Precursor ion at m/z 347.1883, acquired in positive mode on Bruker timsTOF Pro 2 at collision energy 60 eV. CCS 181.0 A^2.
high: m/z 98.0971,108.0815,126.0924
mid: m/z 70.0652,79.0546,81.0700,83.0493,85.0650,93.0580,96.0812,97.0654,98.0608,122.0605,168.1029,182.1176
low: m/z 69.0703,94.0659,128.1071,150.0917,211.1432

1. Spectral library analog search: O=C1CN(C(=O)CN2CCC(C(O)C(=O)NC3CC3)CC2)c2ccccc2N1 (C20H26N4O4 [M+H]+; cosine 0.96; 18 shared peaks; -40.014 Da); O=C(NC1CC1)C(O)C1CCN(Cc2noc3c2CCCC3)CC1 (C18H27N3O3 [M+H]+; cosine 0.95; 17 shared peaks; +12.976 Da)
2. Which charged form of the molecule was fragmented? [M+H]+
3. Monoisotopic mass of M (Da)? 346.1805
4. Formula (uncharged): C18H23FN4O2
5. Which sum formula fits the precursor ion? C18H24FN4O2+
6. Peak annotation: 168.1029 C9H14NO2+, 126.0924 C7H12NO+, 98.0971 C6H12N+, 98.0608 C5H8NO+, 97.0654 C6H9O+, 96.0812 C6H10N+, 83.0493 C5H7O+, 70.0652 C4H8N+
7. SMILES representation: c1ccc2[nH]c(CN3CCC(C(O)C(=O)NC4CC4)CC3)nc2c1F
